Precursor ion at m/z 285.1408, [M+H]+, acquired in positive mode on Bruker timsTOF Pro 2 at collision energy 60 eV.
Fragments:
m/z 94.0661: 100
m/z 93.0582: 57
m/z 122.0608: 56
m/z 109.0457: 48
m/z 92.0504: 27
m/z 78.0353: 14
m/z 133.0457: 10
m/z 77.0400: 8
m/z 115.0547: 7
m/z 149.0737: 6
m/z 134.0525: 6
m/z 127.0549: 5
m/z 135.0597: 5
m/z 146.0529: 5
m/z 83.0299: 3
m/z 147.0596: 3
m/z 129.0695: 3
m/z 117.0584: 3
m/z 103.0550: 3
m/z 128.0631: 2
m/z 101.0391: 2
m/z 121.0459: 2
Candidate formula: C17H17FN2O. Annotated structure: Cc1ccc(C(=O)N2CCC(c3ccc(F)cc3)C2)cn1. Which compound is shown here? 5-[3-(4-fluorophenyl)pyrrolidine-1-carbonyl]-2-methylpyridine.
